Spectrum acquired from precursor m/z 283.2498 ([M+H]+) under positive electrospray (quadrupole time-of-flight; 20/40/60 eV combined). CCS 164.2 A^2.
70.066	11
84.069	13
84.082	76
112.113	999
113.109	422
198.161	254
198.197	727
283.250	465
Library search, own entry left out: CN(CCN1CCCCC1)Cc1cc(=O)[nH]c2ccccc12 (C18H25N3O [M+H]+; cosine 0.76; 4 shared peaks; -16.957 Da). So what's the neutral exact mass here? 282.2420. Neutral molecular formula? C15H30N4O. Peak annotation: 198.197 C11H24N3+, 198.161 C10H20N3O+, 113.109 C6H13N2+, 112.113 C7H14N+, 84.082 C5H10N+. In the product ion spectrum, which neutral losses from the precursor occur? C5H11N (piperidine) to 198.161. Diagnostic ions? 84.082 = tetrahydropyridinium (piperidine type). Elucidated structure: CC(C)NC(=O)N1CCN(CCN2CCCCC2)CC1. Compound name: 4-[2-(piperidin-1-yl)ethyl]-N-(propan-2-yl)piperazine-1-carboxamide.
